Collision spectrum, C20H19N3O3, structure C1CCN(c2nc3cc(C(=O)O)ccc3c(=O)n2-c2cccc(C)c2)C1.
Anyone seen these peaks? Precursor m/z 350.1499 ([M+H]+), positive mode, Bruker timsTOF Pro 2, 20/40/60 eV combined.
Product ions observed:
91.0553,4 C7H7+
117.0582,2
145.0769,2
187.1235,3
192.0696,3
205.0764,2 C14H9N2+
233.0720,6 C15H9N2O+
235.0872,3 C15H11N2O+
261.0668,2 C16H9N2O2+
279.0777,52 C16H11N2O3+
308.1041,4 C17H14N3O3+
350.1518,100 C20H20N3O3+
